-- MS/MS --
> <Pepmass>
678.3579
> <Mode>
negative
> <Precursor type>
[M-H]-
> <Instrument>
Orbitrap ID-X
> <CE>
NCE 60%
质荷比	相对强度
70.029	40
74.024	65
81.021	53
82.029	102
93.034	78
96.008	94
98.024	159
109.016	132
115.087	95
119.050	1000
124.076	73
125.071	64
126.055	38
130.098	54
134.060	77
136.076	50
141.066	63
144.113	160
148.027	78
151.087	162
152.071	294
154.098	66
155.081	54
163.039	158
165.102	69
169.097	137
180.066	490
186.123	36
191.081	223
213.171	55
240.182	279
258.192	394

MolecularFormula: C30H49N9O9. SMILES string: CC(C)C(NC(=O)C(CC(=O)O)NC(=O)C(CCCCN)NC(=O)C(N)CCCN=C(N)N)C(=O)NC(Cc1ccc(O)cc1)C(=O)O. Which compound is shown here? Thymopentin.
